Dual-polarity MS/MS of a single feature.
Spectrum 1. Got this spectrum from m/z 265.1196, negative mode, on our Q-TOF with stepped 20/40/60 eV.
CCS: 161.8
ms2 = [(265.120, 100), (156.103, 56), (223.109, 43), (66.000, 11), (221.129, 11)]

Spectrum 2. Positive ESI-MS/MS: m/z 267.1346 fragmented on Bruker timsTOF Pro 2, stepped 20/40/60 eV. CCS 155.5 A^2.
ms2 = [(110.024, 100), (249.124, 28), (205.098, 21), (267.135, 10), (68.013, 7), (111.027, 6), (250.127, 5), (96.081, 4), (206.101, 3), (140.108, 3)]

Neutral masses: 266.1269 from 265.1196 as [M-H]-; 266.1273 from 267.1346 as [M+H]+.
- what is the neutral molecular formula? C13H18N2O4
- Fragment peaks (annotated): from the [M-H]- precursor, 223.109 C11H15N2O3-; 221.129 C12H17N2O2-; 156.103 C8H14NO2-; 66.000 C3NO-
- Resolved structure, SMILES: Cc1ocnc1C(=O)N1CCCC(CCC(=O)O)C1
